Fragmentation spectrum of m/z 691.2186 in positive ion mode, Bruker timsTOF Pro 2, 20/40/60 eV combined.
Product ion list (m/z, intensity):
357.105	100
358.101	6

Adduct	[2M+Na]+
Neutral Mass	334.1151
Formula	C17H19FN2O2S
Rdbe	9
